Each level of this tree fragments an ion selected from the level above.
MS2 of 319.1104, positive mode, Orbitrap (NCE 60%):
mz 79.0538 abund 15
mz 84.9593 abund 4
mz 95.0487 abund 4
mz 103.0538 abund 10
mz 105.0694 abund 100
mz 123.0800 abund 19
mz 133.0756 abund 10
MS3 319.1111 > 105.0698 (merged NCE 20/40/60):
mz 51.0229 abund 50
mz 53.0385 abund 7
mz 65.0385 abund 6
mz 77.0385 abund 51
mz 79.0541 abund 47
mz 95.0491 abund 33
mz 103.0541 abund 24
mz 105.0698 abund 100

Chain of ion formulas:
C16H19N2O3S+ -(C8H10N2O3S)-> C8H9+
ADDUCT	[M+H]+
FORMULA	C16H18N2O3S
SMILES	Cc1ccc(C)c(S(=O)(=O)N2CC(Oc3ccncc3)C2)c1
